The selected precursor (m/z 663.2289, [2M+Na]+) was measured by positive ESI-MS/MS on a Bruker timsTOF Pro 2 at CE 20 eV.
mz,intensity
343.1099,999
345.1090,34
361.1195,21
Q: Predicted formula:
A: C16H20N2O3S
